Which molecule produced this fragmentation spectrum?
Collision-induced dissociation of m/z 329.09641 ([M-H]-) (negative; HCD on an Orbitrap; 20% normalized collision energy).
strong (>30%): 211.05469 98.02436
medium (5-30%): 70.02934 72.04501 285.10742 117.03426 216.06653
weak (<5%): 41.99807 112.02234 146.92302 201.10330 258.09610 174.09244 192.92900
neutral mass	330.1038
precursor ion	C17H17N2O3S-
fragments	211.05469 C9H11N2O2S-; 98.02436 C4H4NO2-; 70.02934 C3H4NO-
formula	C17H18N2O3S
rdbe	10
smiles	CC(O)(CNC(=O)NCc1cccs1)c1cc2ccccc2o1
